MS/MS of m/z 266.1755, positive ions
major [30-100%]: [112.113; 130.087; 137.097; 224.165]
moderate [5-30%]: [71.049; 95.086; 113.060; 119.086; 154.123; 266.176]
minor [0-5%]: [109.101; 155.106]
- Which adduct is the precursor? [M+H-NH3]+
- Neutral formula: C15H26N2O3
- Best-matching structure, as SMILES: NC(=O)CC(NC(=O)CC1CCCO1)C1CCCCC1
- Which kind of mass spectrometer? Bruker timsTOF Pro 2
- Collision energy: 20 eV
- Collision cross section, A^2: 161.1
